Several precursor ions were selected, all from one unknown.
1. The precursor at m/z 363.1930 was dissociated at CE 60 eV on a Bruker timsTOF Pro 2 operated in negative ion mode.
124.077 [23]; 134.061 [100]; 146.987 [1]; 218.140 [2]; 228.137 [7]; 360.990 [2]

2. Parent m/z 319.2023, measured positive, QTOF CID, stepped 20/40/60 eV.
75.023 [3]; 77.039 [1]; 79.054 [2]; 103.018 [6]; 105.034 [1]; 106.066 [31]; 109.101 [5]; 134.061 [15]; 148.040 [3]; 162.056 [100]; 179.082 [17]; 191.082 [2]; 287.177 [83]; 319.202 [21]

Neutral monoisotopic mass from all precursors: 318.1948 from 363.1930 as [M+HCOO]-, 318.1950 from 319.2023 as [M+H]+.
- Deduce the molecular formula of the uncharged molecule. C18H26N2O3
- Fragmentation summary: from the [M+HCOO]- precursor, 228.137 C15H18NO-; 134.061 C8H8NO-; 124.077 C7H10NO-
- Candidate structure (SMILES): CNC(=O)c1cccc(C(=O)NCC2(CCOC)CCCC2)c1
- Name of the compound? N1-{[1-(2-methoxyethyl)cyclopentyl]methyl}-N3-methylbenzene-1,3-dicarboxamide
